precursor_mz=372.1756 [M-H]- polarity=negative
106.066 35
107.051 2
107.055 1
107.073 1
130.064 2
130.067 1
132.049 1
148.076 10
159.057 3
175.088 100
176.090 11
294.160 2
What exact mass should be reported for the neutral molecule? 373.1824
State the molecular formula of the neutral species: C20H27N3O2S
Formula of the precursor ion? C20H26N3O2S-
What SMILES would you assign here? Cc1c(NC(=O)C2CC23CCNCC3)cccc1C(=O)N1CCSCC1
Instrument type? Bruker timsTOF Pro 2
CE: 60 eV
Collision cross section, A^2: 197.7
